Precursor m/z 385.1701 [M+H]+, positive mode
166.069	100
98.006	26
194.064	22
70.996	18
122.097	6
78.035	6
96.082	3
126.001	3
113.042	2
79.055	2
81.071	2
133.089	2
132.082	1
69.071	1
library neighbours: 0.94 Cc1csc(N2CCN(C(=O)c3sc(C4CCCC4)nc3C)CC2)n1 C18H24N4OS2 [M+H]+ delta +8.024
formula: C20H24N4O2S
fragments: 194.064 C10H12NOS+; 166.069 C9H12NS+; 98.006 C4H4NS+; 78.035 C5H4N+
name: 1-(2-cyclopentyl-4-methyl-1,3-thiazole-5-carbonyl)-4-(pyridine-2-carbonyl)piperazine
smiles: C1CN(C(=O)c2sc(C3CCCC3)nc2C)CCN1C(=O)c1ccccn1
instrument: Bruker timsTOF Pro 2
collision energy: 60 eV
ccs: 194.4
